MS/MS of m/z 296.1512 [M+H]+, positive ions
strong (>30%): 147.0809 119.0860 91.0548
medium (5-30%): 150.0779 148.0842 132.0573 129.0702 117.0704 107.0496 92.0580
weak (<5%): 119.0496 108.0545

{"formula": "C16H17N5O", "fragments": "150.0779 C6H8N5+, 147.0809 C10H11O+, 119.0860 C9H11+, 107.0496 C7H7O+, 91.0548 C7H7+", "diagnostic_ions": "91.0548 = benzyl/tropylium", "smiles": "Cc1cc(NCC2CCOc3ccccc32)n2ncnc2n1", "instrument": "Bruker timsTOF Pro 2", "collision_energy": "40 eV", "ccs": "165.3"}
